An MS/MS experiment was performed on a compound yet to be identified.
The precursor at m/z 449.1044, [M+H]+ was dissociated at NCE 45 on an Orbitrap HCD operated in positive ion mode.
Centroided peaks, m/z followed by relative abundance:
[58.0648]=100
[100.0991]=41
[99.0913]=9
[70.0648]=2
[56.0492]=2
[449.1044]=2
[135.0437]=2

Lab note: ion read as [M+H]+, so M = 449.1044 - 1.0073 = 448.0971 Da.
Taking C20H21ClN4O4S from the 176 candidates at 5 ppm (-0.2 ppm error, RDBE 12).
Explaining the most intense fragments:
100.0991 C5H12N2+, loss of C15H10ClN2O4S
99.0913 C5H11N2+, loss of C15H11ClN2O4S
58.0648 C3H8N+, loss of C17H14ClN3O4S
Cleaved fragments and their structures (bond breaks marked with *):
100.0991 *N1CCN(C)CC1
99.0913 *N1CCN(C)CC1
The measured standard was 1-{4-CHLORO-3-[5-(4-METHOXYPHENYL)-1,3,4-OXADIAZOL-2-YL]BENZENESULFONYL}-4-METHYLPIPERAZINE (C20H21ClN4O4S), SMILES COc1ccc(-c2nnc(-c3cc(S(=O)(=O)N4CCN(C)CC4)ccc3Cl)o2)cc1.
